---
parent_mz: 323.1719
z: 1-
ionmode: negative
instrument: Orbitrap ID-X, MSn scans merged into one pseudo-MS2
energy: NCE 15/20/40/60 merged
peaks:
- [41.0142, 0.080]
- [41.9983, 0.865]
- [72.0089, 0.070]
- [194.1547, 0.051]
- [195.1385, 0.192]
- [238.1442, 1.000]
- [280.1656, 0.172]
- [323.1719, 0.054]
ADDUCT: [M-H]-
NEUTRAL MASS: 324.1798
CANDIDATE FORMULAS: C13H26F2N4OS (-1.1 ppm), C9H25N8O3P (+1.4 ppm), C15H24N4O4 (-1.8 ppm); 11 CHNOPSFCl formulas within 5 ppm
FORMULA: C15H24N4O4
FRAGMENTS: 280.1656 C14H22N3O3-; 195.1385 C12H19O2-; 194.1547 C12H20NO-; 72.0089 C2H2NO2-; 41.9983 CNO-; 41.0142 CHN2-
NEUTRAL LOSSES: CHNO (isocyanic acid) to 280.1656
SMILES: NC(=O)c1noc(C(CCCC2CCCCC2)CC(=O)NO)n1
